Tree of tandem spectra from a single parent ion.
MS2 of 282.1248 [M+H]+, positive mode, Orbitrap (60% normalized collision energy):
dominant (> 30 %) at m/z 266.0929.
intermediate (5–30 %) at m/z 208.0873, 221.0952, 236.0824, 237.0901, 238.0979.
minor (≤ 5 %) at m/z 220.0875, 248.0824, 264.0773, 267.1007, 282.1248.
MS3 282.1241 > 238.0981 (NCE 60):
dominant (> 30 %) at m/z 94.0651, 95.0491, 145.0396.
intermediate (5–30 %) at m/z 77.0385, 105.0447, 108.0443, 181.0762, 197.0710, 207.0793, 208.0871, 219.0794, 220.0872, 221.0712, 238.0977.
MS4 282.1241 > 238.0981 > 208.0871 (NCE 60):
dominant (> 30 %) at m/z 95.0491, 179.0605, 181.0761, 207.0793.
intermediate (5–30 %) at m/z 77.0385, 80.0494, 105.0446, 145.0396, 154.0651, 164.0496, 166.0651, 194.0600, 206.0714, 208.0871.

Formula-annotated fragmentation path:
C16H16N3O2+ -(C2H4O)-> C14H12N3O+ -(CH2O)-> C13H10N3+
1. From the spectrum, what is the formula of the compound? C16H15N3O2
2. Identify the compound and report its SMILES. c1ccc(Nc2ncnc3cc(OC)c(OC)cc23)cc1
